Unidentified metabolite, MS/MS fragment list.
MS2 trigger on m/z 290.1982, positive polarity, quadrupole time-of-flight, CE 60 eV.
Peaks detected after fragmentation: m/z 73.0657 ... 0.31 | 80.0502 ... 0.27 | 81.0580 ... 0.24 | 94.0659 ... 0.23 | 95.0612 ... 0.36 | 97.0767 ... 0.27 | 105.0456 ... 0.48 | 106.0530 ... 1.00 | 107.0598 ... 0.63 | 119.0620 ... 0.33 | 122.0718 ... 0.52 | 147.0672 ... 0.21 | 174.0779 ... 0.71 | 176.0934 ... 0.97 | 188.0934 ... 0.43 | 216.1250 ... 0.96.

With [M+H]+ as the ion type, we get M = 290.1982 - 1.0073 = 289.1909.
The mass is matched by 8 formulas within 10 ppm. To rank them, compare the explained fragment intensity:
C15H23N5O +2.3 ppm, 100%
C13H28N3O2P -3.4 ppm, 79%
C14H27NO5 +6.9 ppm, 48%
C14H28ClN3O -4.0 ppm, 44%
C12H24FN5O2 -1.7 ppm, 38%
C15H23N5O is favoured by the fragmentation data (+2.3 ppm; RDBE 7).
Interpretation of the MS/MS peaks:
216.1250 C11H14N5+, loss of C4H10O
188.0934 C9H10N5+, loss of C6H14O
176.0934 C8H10N5+, loss of C7H14O
174.0779 C8H8N5+, loss of C7H16O
122.0718 C6H8N3+, loss of C9H16N2O
Taken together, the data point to COC(C)Cn1c(-c2cccn2C)nnc1N1CCCC1 (C15H23N5O).
